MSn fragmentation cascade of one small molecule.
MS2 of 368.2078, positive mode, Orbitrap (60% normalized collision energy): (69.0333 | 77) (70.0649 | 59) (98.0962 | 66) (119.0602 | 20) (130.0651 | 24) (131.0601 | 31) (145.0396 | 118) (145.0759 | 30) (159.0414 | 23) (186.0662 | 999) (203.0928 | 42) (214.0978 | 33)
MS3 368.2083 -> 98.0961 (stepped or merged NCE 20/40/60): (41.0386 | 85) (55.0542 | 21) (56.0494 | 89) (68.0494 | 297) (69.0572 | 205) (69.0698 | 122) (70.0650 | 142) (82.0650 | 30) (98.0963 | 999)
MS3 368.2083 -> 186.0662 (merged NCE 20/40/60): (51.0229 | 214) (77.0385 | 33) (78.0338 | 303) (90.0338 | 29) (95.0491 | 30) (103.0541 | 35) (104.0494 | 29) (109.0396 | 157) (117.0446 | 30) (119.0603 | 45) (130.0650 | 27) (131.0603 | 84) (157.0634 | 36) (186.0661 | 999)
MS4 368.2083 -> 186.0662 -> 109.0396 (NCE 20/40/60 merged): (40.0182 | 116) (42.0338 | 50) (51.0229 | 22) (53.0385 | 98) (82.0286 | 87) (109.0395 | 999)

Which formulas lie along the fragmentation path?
C20H26N5O2+ -(C14H14N4O2)-> C6H12N+
C20H26N5O2+ -(C10H18N2O)-> C10H8N3O+ -(C5H3N)-> C5H5N2O+
1. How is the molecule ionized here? [M+H]+
2. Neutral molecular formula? C20H25N5O2
3. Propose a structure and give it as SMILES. Cc1c(C(=O)NC2CCN(C(=O)C3CC3)CC2C)cnn1-c1ccncc1
